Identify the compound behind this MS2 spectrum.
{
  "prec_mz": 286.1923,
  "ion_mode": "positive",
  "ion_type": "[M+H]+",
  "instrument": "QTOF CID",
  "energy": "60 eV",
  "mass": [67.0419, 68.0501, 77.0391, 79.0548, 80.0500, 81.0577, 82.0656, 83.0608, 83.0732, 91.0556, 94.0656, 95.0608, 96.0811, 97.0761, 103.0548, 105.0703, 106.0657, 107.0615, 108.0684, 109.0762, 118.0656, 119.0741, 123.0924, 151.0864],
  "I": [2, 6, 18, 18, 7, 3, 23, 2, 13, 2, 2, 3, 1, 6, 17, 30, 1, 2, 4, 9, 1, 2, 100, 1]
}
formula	C17H23N3O
smiles	Cc1n[nH]c(C)c1C(C)C(=O)N(C)CCc1ccccc1
